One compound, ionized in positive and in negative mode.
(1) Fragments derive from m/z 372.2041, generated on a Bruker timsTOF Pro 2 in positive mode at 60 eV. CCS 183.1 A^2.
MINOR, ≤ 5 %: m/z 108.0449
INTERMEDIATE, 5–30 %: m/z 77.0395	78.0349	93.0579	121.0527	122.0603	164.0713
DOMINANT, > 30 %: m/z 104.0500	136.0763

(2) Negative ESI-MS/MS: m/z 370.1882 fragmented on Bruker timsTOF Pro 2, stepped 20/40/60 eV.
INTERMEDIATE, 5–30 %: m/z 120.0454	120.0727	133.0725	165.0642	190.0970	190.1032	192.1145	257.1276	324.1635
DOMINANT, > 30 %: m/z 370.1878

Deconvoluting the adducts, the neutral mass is 371.1968 from 372.2041 as [M+H]+; 371.1955 from 370.1882 as [M-H]-.
{"formula": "C19H25N5O3", "fragments": "from the [M-H]- precursor, 324.1635 C18H20N4O2-; 120.0454 C7H6NO-", "smiles": "C1CN(C(=O)CCc2cccc(OC)n2)C(c2n[nH]c(=O)n2C)C1C1CC1"}
